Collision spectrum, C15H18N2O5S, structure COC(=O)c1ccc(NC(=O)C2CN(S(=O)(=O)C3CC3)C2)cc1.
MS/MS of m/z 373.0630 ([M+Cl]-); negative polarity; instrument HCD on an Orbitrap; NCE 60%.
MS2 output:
strong (>30%): 41.003 [C2HO-]
medium (5-30%): 150.055 204.066 [C11H10NO3-]
weak (<5%): 120.012 145.052 174.022
